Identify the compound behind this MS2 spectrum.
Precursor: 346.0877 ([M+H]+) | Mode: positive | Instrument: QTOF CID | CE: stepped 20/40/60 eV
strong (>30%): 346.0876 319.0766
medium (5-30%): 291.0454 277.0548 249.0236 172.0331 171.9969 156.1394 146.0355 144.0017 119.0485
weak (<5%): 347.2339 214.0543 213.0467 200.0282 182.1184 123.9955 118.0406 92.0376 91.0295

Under [M+H]+, neutral M equals 346.0877 - 1.0073 = 345.0804 Da.
Against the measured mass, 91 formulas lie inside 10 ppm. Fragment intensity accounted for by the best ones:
C12H15N3O9 -1.2 ppm, 93%
C14H20NO5PS +1.3 ppm, 94%
C17H11N7S +2.2 ppm, 93%
C16H13ClFN5O +3.4 ppm, 95%
C15H13FN5O2P +3.9 ppm, 95%
Both C16H13ClFN5O and C15H13FN5O2P account for the product ions equally. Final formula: C16H13ClFN5O (+3.4 ppm, RDBE 12).
Observed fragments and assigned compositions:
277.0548 C14H11ClFN2O+, loss of C2H3N3
249.0236 C12H7ClFN2O+, loss of C4H7N3
172.0331 C8H8ClFN+, loss of C8H6N4O
171.9969 C7H4ClFNO+, loss of C9H10N4
144.0017 C6H4ClFN+, loss of C10H10N4O
These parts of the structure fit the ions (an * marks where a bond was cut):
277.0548 *c1cc(C(=O)N(CC)c2ccc(Cl)cc2F)ccn1
249.0236 *c1cc(C(=O)N(*)c2ccc(Cl)cc2F)ccn1
172.0331 *N(CC)c1ccc(Cl)cc1F
171.9969 *C(=O)N(*)c1ccc(Cl)cc1F
Final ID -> CCN(C(=O)c1ccnc(-n2cncn2)c1)c1ccc(Cl)cc1F | C16H13ClFN5O
